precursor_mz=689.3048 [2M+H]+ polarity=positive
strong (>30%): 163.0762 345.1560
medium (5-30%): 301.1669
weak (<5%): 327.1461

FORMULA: C17H20N4O4
PRECURSOR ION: C34H41N8O8+
FRAGMENTS: 345.1560 C17H21N4O4+, 301.1669 C16H21N4O2+, 163.0762 C10H11O2+
RDBE: 10
SMILES: CCCOc1cccc(C(=O)N2Cc3nnc(C)n3CC2C(=O)O)c1
INSTRUMENT: Bruker timsTOF Pro 2
COLLISION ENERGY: 20/40/60 eV combined
CCS: 257.5
